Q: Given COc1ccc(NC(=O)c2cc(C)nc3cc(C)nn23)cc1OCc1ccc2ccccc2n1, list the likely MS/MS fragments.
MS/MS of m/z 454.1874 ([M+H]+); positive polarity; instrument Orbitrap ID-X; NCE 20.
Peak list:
1) m=122.0708 i=68
2) m=143.0725 i=863 [C10H9N+]
3) m=160.0753 i=213 [C10H10NO+]
4) m=264.1013 i=67 [C17H14NO2+]
5) m=307.1072 i=42 [C18H15N2O3+]
6) m=312.1212 i=41 [C16H16N4O3+]
7) m=357.1224 i=74
8) m=422.1588 i=37 [C25H20N5O2+]
9) m=436.1770 i=699 [C26H22N5O2+]
10) m=454.1870 i=999 [C26H24N5O3+]
